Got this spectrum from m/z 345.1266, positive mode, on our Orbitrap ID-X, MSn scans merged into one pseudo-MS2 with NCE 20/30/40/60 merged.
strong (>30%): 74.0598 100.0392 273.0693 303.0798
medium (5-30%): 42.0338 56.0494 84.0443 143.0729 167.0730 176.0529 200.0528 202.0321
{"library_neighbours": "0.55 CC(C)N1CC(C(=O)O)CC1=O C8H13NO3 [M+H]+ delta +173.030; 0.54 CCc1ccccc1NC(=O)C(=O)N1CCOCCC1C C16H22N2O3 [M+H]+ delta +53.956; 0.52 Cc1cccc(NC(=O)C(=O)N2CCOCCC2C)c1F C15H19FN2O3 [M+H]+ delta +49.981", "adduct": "[M+H]+", "formula": "C18H20N2O3S", "smiles": "CC(C)OCC1C(=O)N(c2cccc(-c3cccs3)c2)C(=O)N1C"}
